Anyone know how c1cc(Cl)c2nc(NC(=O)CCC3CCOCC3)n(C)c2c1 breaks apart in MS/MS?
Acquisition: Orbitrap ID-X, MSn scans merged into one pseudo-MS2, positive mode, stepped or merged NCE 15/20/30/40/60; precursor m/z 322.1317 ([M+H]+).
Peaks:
67.0538  11
95.0852  7
105.0446  9
146.0711  13
147.0789  19
167.0244  19
182.0479  100
322.1315  88
